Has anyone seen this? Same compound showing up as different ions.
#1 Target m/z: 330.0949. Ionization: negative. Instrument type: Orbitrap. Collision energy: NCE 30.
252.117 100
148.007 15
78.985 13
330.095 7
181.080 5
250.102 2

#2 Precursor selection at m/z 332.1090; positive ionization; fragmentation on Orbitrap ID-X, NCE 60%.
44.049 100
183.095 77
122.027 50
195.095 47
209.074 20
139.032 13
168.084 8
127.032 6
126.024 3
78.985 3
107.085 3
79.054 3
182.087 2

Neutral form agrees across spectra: 331.1022 from 330.0949 as [M-H]-; 331.1017 from 332.1090 as [M+H]+.
So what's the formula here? C13H21N3O3S2
What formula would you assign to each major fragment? from the [M+H]+ precursor, 209.074 C10H13N2OS+; 195.095 C10H15N2S+; 183.095 C9H15N2S+; 122.027 C3H8NO2S+; 44.049 C2H6N+
Connectivity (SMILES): CCC1CCc2nc(NC(=O)CN(C)S(C)(=O)=O)sc2C1
